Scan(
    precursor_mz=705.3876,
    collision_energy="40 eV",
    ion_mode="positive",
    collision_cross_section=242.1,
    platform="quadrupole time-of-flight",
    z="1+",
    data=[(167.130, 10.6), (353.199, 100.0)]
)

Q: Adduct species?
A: [2M+H]+
Q: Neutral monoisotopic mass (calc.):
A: 352.1899
Q: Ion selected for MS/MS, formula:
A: C40H49N8O4+
Q: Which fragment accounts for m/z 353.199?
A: C20H25N4O2+
Q: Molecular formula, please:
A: C20H24N4O2
Q: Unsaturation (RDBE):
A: 11
Q: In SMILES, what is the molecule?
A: Cn1c(CNC(=O)C2CC23CCOc2ccccc23)nnc1C1CCC1
